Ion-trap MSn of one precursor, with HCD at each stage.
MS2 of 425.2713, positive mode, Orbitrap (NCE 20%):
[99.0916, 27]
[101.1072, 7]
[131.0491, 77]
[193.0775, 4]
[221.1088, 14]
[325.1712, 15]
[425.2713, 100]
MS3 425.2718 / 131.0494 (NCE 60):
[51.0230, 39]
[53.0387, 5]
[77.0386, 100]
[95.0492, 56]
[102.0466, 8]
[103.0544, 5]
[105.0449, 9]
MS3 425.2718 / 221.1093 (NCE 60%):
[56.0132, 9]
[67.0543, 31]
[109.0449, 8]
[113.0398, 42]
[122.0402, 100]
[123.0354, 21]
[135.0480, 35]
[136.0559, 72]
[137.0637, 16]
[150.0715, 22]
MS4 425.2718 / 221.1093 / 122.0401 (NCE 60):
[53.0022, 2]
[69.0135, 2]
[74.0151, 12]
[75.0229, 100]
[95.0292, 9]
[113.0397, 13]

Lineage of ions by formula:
C25H34FN4O+, minus C16H27FN4 gives C9H7O+
C25H34FN4O+, minus C13H20N2 gives C12H14FN2O+, minus C5H9NO gives C7H5FN+
Adduct	[M+H]+
Formula	C25H33FN4O
Name	Camicinal
Smiles	CC1CN(Cc2ccc(CC(=O)N3CCC(Nc4cccc(F)c4)CC3)cc2)CCN1
